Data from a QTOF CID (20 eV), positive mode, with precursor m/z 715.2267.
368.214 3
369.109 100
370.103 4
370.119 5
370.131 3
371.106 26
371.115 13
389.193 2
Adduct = [2M+Na]+
Formula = C17H19ClN4O2
